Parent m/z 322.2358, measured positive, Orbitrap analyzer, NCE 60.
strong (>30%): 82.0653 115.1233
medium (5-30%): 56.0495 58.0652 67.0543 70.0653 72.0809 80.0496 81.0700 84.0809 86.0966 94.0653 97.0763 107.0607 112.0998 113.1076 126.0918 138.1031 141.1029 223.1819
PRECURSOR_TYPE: [M+H]+. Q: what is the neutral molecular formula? C15H27N7O. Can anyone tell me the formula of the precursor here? C15H28N7O+. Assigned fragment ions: 115.1233 C6H15N2+; 113.1076 C6H13N2+; 82.0653 C5H8N+; 80.0496 C5H6N+; 72.0809 C4H10N+. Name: 1-(4-ethylpiperazin-1-yl)-2-[1-(1-methyl-1H-1,2,3,4-tetrazol-5-yl)piperidin-4-yl]ethan-1-one. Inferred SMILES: CCN1CCN(C(=O)CC2CCN(c3nnnn3C)CC2)CC1.
